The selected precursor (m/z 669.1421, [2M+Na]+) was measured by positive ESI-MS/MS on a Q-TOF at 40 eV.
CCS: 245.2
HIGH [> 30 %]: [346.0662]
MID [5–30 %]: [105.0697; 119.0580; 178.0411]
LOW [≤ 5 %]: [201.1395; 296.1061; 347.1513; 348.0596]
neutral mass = 323.0762
formula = C14H17N3O2S2
fragments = 178.0411 C6H9N3NaS+; 105.0697 C8H9+
smiles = Cc1ccc(CS(=O)(=O)c2nnc(N3CCCC3)s2)cc1
